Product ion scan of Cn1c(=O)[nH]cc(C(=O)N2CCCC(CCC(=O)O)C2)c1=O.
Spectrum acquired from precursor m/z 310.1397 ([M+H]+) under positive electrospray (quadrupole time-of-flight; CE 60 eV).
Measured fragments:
68.9983, 13
79.0557, 5 [C6H7+]
81.0712, 8 [C6H9+]
95.0864, 7 [C7H11+]
96.0818, 100 [C6H10N+]
140.1083, 17 [C8H14NO+]
153.0303, 11 [C6H5N2O3+]
CCS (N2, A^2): 166.6
